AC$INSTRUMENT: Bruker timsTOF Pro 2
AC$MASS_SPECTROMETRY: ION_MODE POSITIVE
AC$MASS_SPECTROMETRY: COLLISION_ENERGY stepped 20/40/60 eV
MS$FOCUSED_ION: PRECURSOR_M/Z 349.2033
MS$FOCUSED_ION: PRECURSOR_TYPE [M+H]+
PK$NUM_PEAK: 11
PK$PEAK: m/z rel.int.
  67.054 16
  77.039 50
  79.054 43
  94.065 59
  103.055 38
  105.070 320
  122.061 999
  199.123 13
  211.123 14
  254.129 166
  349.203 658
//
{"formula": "C21H24N4O", "smiles": "Cc1ccc(C(=O)N2CCc3c(ncn3CCc3ccccc3)C2)n1C"}
